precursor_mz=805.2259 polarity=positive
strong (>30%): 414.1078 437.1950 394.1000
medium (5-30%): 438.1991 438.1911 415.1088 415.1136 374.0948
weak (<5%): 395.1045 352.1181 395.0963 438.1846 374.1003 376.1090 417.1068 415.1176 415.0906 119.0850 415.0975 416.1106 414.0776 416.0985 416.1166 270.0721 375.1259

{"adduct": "[2M+Na]+", "formula": "C16H20F3N3O3S", "smiles": "CCN(C)S(=O)(=O)c1c(C)nn(Cc2cc(F)ccc2OC(F)F)c1C", "instrument": "Bruker timsTOF Pro 2", "collision_energy": "60 eV", "ccs": "269.3"}
